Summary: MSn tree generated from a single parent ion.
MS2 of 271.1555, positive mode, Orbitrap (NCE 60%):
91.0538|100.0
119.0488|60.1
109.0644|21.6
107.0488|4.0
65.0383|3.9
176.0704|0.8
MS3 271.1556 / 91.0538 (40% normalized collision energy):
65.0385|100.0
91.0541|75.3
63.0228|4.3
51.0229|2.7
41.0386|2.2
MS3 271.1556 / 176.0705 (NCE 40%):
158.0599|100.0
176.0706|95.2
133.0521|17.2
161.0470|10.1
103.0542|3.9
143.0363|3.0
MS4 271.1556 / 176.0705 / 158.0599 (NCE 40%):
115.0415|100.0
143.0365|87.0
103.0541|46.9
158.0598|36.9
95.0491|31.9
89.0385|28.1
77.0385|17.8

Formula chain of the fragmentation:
C15H19N4O+, minus C8H12N4O gives C7H7+
Precursor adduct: [M+H]+
Neutral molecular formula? C15H18N4O
Annotation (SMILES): Cc1nc(C2CCN(C(=O)c3ccccc3C)C2)n[nH]1
